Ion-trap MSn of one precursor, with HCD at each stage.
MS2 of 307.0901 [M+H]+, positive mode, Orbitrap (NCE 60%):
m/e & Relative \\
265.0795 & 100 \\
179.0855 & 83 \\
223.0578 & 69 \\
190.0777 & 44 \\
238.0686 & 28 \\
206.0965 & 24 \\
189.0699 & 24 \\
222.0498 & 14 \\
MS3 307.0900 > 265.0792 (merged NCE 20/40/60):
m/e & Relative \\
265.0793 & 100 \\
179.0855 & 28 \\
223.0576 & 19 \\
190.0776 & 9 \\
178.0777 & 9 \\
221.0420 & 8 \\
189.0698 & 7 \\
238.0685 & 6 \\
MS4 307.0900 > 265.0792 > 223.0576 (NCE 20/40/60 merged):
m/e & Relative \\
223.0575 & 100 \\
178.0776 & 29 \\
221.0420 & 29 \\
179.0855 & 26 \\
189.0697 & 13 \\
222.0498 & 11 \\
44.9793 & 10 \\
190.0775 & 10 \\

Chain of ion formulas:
C18H15N2OS+ -(C2H2O)-> C16H13N2S+ -(CH2N2)-> C15H11S+
What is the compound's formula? C18H14N2OS
Which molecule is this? N-[4-(9H-fluoren-2-yl)-1,3-thiazol-2-yl]acetamide
Give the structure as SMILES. CC(=O)Nc1nc(-c2ccc3c(c2)Cc2ccccc2-3)cs1
